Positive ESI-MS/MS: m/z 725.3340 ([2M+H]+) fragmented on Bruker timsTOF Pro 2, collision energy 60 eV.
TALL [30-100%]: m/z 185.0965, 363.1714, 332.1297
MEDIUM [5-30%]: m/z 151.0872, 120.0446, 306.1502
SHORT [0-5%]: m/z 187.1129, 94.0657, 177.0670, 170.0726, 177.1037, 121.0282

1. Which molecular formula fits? C22H22N2O3
2. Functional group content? amide, methoxy, benzene ring
3. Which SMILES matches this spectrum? CNC(=O)c1ccc(NC(=O)C(C)c2ccc3cc(OC)ccc3c2)cc1
4. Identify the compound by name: 4-[2-(6-methoxynaphthalen-2-yl)propanamido]-N-methylbenzamide
